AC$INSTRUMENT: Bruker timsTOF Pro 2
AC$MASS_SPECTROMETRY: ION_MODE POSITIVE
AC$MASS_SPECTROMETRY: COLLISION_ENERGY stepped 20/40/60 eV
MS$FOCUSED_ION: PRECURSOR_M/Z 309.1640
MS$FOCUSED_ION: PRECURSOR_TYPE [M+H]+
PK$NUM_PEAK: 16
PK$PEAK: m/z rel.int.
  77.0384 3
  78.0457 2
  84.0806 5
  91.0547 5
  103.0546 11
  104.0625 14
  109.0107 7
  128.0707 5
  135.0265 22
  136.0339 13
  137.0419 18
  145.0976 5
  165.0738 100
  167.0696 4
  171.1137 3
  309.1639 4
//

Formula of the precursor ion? C16H25N2O2S+. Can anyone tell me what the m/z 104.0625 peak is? C8H8+. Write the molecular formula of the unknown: C16H24N2O2S. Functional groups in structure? alcohol; urea; thioether; benzene ring; piperidine. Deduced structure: CCSc1ccc(C(C)NC(=O)N2CCCC(O)C2)cc1. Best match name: N-{1-[4-(ethylsulfanyl)phenyl]ethyl}-3-hydroxypiperidine-1-carboxamide.
